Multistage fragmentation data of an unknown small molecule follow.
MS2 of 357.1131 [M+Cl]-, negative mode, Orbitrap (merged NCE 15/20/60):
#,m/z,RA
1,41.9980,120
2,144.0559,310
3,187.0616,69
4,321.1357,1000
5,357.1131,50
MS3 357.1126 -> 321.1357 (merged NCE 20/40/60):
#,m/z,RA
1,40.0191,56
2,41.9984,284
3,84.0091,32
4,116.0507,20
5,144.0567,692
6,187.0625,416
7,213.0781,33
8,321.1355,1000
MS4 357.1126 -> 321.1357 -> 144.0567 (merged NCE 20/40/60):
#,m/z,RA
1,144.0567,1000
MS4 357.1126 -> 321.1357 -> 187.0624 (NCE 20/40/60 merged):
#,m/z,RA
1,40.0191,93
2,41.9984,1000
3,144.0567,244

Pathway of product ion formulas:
C18H18ClN4O2- -(ClH)-> C18H17N4O2- -(C10H11NO2)-> C8H6N3-
C18H18ClN4O2- -(ClH)-> C18H17N4O2- -(C9H10O)-> C9H7N4O-
- Candidate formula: C18H18N4O2
- Putative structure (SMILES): O=C(NC(CO)Cc1ccccc1)c1cc(-c2ccccn2)n[nH]1
